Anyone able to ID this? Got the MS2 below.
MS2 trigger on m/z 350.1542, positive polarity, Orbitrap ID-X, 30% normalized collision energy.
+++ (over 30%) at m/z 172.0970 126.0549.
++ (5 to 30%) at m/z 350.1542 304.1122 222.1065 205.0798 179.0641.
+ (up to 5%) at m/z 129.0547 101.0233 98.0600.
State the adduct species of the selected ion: [M+H]+. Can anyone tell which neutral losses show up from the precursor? C2H6O (ethanol) to 304.1122. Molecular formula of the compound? C17H23N3O3S. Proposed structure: CCOC(=O)CCC(=O)NCCn1nc(C)c(-c2ccsc2)c1C.
